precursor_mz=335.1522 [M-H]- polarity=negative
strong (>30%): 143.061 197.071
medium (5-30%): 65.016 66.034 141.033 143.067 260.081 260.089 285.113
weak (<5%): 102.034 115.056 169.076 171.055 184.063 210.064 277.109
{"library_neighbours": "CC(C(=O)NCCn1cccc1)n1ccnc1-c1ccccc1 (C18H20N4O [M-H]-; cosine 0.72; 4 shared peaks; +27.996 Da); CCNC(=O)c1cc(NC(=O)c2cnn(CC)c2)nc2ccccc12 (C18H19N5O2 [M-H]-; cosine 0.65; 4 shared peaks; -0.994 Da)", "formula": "C19H20N4O2", "fragments": "285.113 C18H13N4-; 260.081 C16H10N3O-; 197.071 C12H9N2O-; 143.061 C9H7N2-; 66.034 C4H4N-", "rdbe": "12", "groups": "amide; methoxy; benzene ring; pyridine; pyrazole", "smiles": "COCCN(Cc1ccccn1)C(=O)c1cc(-c2ccccc2)[nH]n1", "instrument": "Bruker timsTOF Pro 2", "collision_energy": "40 eV", "ccs": "188.4"}
